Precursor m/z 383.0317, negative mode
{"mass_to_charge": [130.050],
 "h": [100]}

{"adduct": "[M-H]-", "neutral_mass": "384.0392", "formula": "C15H14Cl2N4O4", "precursor_ion": "C15H13Cl2N4O4-", "smiles": "O=C(O)C1CN(C(=O)Nc2ccn(-c3ccc(Cl)cc3Cl)n2)CCO1", "instrument": "Bruker timsTOF Pro 2", "collision_energy": "60 eV", "ccs": "243.8"}
